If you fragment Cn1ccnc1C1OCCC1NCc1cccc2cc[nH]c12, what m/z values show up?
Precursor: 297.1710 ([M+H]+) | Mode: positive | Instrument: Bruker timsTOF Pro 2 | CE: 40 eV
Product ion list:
83.062,3 / 103.055,4 / 109.076,4 / 123.093,16 / 130.066,100 / 138.103,34 / 150.104,74 / 151.087,3 / 168.114,23
Ion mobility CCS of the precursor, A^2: 162.9
